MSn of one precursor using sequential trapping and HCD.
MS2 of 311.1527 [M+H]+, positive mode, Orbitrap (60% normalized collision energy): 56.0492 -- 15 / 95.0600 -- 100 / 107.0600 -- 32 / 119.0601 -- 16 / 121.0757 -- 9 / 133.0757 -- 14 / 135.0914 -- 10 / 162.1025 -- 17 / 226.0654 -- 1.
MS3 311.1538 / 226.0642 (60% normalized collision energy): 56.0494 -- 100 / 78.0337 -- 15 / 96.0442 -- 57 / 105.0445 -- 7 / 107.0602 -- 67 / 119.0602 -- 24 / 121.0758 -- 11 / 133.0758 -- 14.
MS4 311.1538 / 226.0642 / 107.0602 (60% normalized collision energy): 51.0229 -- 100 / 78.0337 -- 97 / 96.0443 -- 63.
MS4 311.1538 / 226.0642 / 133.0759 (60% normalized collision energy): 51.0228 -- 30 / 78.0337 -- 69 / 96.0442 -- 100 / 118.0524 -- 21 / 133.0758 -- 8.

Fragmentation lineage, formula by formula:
C14H23N4O2S+, minus C5H11N gives C9H12N3O2S+, minus C3H5NO2S gives C6H7N2+
C14H23N4O2S+, minus C5H11N gives C9H12N3O2S+, minus CH3NO2S gives C8H9N2+
1. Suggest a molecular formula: C14H22N4O2S
2. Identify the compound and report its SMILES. N1(S(=O)(=O)N2CCN(c3ccccn3)CC2)CCCCC1
